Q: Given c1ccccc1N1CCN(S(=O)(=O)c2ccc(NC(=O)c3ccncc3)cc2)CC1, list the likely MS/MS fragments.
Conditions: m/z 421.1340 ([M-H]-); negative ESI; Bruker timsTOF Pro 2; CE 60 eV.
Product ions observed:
strong (>30%): 196.0643
medium (5-30%): 117.0216 118.0292
weak (<5%): 78.0349 134.0238 212.0597
CCS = 208.4
